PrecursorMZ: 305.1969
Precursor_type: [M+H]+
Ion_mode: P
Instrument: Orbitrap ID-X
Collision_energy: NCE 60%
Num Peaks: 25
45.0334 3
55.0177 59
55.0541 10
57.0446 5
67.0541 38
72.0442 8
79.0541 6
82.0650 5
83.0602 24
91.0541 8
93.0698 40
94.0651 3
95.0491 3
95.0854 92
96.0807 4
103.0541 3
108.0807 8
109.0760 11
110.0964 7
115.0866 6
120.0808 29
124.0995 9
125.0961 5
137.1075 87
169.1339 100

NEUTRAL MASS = 304.1899
PRECURSOR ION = C16H25N4O2+
FRAGMENTS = 169.1339 C9H17N2O+, 137.1075 C8H13N2+, 95.0854 C7H11+
FORMULA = C16H24N4O2
RDBE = 7
GROUPS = methoxy; pyrazole
SMILES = COCC1(c2noc(CCn3cc(C)cn3)n2)CCCCC1
